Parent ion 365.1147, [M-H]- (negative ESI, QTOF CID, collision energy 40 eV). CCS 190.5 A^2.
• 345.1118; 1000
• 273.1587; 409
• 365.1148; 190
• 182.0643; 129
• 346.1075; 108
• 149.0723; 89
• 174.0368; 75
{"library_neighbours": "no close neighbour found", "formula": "C15H21F3N2O3S", "fragments": "345.1118 C15H19F2N2O3S-", "neutral_losses": "FH (hydrogen fluoride) to 345.1118", "smiles": "CC1CC(CCNc2ccc(S(N)(=O)=O)cc2C(F)(F)F)CCO1"}
